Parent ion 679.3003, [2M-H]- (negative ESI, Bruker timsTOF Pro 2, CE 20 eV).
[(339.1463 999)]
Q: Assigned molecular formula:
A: C18H20N4O3
Q: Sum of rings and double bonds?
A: 11
